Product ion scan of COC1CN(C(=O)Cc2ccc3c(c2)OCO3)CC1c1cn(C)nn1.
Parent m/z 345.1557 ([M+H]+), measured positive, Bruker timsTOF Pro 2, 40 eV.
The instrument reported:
mz | relative abundance
80.0498 | 5
82.0655 | 10
94.0659 | 14
96.0811 | 6
107.0607 | 4
108.0688 | 35
111.0685 | 8
123.0920 | 5
124.0765 | 6
126.0920 | 16
135.0448 | 100
183.1248 | 32
